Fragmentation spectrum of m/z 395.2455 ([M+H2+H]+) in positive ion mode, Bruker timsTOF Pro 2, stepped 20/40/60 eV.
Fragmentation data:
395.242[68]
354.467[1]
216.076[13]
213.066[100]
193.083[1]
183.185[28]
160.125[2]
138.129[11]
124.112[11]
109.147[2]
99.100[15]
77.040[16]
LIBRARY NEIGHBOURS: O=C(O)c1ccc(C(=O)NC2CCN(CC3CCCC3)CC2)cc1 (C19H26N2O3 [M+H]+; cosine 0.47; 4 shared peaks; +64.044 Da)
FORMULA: C23H28N4O2
FRAGMENTS: 216.076 C11H10N3O2+, 213.066 C12H9N2O2+, 138.129 C9H16N+, 124.112 C8H14N+, 77.040 C6H5+
DIAGNOSTIC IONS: 77.040 = phenyl
SMILES: O=C(Nc1ccnc(Oc2ccccc2)c1)N1CCC2C(CCCN2C2CC2)C1
